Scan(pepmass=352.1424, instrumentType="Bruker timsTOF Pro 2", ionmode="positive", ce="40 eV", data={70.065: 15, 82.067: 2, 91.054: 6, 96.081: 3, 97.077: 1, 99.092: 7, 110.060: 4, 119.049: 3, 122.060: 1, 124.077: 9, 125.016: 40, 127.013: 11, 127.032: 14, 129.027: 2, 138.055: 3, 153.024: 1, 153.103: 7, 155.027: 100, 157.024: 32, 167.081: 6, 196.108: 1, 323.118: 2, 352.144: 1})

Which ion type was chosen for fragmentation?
[M+H]+
Monoisotopic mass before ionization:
351.1350
Which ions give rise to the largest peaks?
167.081 C8H11N2O2+, 155.027 C8H8ClO+, 153.103 C8H13N2O+, 127.032 C7H8Cl+, 125.016 C7H6Cl+, 124.077 C7H10NO+, 99.092 C5H11N2+, 70.065 C4H8N+
Peak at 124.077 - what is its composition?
C7H10NO+
Product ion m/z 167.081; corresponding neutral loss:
C9H12ClNO
Which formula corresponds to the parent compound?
C17H22ClN3O3
Proposed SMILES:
COc1cccc(Cl)c1CNC(=O)C1CC(=O)N(C2CN(C)C2)C1
Compound:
N-[(2-chloro-6-methoxyphenyl)methyl]-1-(1-methylazetidin-3-yl)-5-oxopyrrolidine-3-carboxamide
